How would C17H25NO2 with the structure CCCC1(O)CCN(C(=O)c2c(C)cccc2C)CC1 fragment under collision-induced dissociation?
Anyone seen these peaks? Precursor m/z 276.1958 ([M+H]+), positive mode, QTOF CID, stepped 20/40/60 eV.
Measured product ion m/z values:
276.196,0.142(C17H26NO2+) 258.186,0.193(C17H24NO+) 133.066,1.000(C9H9O+) 105.070,0.452(C8H9+)
103.055,0.077(C8H7+) 79.055,0.086(C6H7+) 77.039,0.088(C6H5+)
